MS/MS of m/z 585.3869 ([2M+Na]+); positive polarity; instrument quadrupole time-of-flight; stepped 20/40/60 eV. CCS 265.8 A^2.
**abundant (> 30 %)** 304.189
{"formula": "C16H27NO3", "fragments": "304.189 C16H27NNaO3+"}
